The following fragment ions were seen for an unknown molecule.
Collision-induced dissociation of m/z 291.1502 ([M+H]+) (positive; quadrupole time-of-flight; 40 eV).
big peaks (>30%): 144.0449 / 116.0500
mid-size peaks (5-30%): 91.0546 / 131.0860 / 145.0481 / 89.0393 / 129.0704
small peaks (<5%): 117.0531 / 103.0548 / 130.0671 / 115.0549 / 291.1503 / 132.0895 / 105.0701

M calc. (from [M+H]+): 291.1502 - 1.0073 = 290.1429 Da
10 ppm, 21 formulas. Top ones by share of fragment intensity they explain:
C16H19FN2O2 -0.5 ppm, 94%
C19H18N2O +3.5 ppm, 93%
C16H22N2OS -8.1 ppm, 93%
Fragment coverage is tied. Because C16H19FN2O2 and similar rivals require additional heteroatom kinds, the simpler C19H18N2O is chosen (+3.5 ppm; RDBE 12).
Consistent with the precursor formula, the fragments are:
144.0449 C9H6NO+, loss of C10H13N
131.0860 C10H11+, loss of C9H8N2O
129.0704 C10H9+, loss of C9H10N2O
116.0500 C8H6N+, loss of C11H13NO
91.0546 C7H7+, loss of C12H12N2O; benzyl/tropylium
89.0393 C7H5+, loss of C12H14N2O
These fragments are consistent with 2-methyl-3-(3-phenylpyrrolidine-1-carbonyl)benzonitrile, C19H18N2O (Cc1c(C#N)cccc1C(=O)N1CCC(c2ccccc2)C1).
